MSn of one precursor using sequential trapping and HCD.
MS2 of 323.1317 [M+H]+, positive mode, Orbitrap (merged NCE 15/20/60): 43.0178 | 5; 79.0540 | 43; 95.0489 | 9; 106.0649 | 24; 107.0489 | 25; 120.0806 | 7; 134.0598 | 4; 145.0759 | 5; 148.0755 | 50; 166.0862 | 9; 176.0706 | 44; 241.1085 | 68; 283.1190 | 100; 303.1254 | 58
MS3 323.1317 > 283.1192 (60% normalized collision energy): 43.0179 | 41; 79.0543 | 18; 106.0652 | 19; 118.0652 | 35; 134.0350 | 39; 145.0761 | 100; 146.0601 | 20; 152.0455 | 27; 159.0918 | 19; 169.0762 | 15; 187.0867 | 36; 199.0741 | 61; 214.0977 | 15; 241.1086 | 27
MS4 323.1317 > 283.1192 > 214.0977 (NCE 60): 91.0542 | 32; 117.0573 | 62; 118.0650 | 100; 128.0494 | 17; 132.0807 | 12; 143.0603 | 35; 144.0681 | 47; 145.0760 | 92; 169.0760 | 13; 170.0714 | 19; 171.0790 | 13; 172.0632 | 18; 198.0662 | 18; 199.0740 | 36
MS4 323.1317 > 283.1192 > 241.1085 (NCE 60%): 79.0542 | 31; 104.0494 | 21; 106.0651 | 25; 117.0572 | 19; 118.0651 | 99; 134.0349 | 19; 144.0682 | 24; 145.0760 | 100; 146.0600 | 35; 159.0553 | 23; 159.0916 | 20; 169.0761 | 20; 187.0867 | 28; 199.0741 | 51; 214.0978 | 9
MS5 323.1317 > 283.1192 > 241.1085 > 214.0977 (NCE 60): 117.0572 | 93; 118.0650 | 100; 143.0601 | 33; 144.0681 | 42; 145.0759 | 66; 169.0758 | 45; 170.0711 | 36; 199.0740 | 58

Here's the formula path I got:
C15H17F2N4O2+ -(F2H2)-> C15H15N4O2+ -(C3H3NO)-> C12H12N3O+
C15H17F2N4O2+ -(F2H2)-> C15H15N4O2+ -(C2H2O)-> C13H13N4O+ -(CHN)-> C12H12N3O+
- Which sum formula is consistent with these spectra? C15H16F2N4O2
- Annotated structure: CC(=O)Nc1cc(C(=O)Nc2cnn(C)c2C(F)F)ccc1C
